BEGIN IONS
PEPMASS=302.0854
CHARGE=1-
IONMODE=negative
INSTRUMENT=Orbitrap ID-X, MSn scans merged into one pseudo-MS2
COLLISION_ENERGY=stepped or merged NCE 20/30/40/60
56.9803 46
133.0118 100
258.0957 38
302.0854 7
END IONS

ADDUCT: [M-H]-
FORMULA: C16H17NO3S
FRAGMENTS: 258.0957 C15H16NOS-; 133.0118 C8H5S-
RDBE: 9
GROUPS: carboxylic acid; amide; benzene ring; piperidine; thiophene
SMILES: OC(=O)CC1CCCCN1C(=O)c1cccc2ccsc12
